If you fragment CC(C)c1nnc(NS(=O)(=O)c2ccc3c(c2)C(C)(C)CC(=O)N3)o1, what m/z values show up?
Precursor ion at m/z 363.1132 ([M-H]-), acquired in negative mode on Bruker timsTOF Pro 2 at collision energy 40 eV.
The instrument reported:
ProductMz: 278.061, 263.037, 262.030, 238.055, 174.092
intensity: 100, 3, 10, 28, 26
